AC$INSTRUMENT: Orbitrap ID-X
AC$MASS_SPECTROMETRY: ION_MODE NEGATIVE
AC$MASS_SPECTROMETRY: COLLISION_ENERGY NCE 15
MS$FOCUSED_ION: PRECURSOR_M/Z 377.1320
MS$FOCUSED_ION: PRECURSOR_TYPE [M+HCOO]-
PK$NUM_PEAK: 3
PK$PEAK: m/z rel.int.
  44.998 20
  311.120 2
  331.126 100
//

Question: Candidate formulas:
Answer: C18H18F2N2O2 (+0.5 ppm), C9H21FN4O8 (-1.6 ppm), C21H20N2S (-2.8 ppm); 30 CHNOPSFCl formulas within 5 ppm
Question: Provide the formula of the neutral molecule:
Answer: C18H18F2N2O2
Question: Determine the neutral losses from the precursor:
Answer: CH2O2 (formic acid from the adduct) to 331.126
Question: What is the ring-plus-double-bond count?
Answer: 10
Question: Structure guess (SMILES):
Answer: O=C(NCCc1cccc(F)c1F)c1cc(=O)[nH]c2c1CCCC2
